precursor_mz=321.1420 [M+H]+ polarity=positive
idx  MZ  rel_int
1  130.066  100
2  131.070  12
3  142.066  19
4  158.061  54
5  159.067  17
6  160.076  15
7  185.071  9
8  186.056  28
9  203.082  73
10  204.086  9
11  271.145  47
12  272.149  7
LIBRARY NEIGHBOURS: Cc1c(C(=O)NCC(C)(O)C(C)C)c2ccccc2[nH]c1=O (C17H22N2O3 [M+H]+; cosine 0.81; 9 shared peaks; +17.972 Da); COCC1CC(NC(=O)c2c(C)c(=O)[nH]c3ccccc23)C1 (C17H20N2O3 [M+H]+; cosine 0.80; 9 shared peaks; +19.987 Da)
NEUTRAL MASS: 320.1336
FORMULA: C17H18F2N2O2
PRECURSOR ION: C17H19F2N2O2+
SMILES: C1(F)(F)C(CNC(=O)c2c(C)c(=O)[nH]c3ccccc23)C1(C)C
INSTRUMENT: Bruker timsTOF Pro 2
COLLISION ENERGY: 40 eV
